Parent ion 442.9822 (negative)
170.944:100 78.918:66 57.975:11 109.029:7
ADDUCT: [M-H]-
NEUTRAL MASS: 443.9892
FORMULA: C18H13BrN4O3S
FRAGMENTS: 109.029 C6H5O2-
SMILES: c1ccc2c(c1)OC(c1nn3c(COc4ccc(Br)cc4)nnc3s1)CO2
INSTRUMENT: Orbitrap ID-X
COLLISION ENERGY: 60% (normalized)
